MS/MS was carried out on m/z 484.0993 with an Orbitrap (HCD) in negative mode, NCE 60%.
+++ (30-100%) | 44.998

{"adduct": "[M+HCOO]-", "precursor_ion": "C22H23BrN5O3-", "formula": "C21H22BrN5O", "rdbe": "13", "smiles": "NC(=O)C1CCN(c2nnc(-c3cccc(Br)c3)n2Cc2ccccc2)CC1", "name": "1-[4-benzyl-5-(3-bromophenyl)-4H-1,2,4-triazol-3-yl]piperidine-4-carboxamide"}
